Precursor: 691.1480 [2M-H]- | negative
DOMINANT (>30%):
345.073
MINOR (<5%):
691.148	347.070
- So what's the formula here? C17H15FN2O3S
- Precursor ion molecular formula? C34H29F2N4O6S2-
- Which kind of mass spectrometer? Bruker timsTOF Pro 2
- Energy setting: 20 eV
- Collision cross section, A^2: 246.2
